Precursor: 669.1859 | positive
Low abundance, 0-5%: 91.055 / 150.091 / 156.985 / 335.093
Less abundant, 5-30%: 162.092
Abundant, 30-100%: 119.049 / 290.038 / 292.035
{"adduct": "[2M+H]+", "formula": "C17H16ClFN2O2", "fragments": "290.038 C15H10ClFNO2+; 162.092 C10H12NO+; 156.985 C7H3ClFO+; 119.049 C8H7O+", "smiles": "CCNC(=O)c1cccc(CNC(=O)c2cc(Cl)ccc2F)c1", "instrument": "Bruker timsTOF Pro 2", "collision_energy": "60 eV", "ccs": "238.6"}
